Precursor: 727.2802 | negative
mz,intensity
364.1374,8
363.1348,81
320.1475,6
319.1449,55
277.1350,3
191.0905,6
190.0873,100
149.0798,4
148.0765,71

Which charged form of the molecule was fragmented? [2M-H]-. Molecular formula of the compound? C21H20N2O4. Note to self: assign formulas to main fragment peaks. 363.1348 C21H19N2O4-; 190.0873 C11H12NO2-; 148.0765 C9H10NO-. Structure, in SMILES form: CC(=O)N1C=Cc2ccccc2C1CC(=O)NC(C(=O)O)c1ccccc1. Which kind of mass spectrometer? Bruker timsTOF Pro 2. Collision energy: stepped 20/40/60 eV. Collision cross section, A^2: 264.8.
